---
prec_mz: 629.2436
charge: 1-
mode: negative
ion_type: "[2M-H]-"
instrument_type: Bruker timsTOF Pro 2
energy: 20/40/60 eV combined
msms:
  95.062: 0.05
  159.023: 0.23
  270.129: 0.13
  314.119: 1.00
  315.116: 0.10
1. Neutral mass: 315.1253
2. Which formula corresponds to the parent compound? C13H21N3O4S
3. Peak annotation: 159.023 C5H7N2O2S-, 95.062 C5H7N2-
4. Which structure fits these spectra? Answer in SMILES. Cc1cnn(C)c1S(=O)(=O)N1CCCCCCC1C(=O)O
5. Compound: 1-[(1,4-dimethyl-1H-pyrazol-5-yl)sulfonyl]azocane-2-carboxylic acid
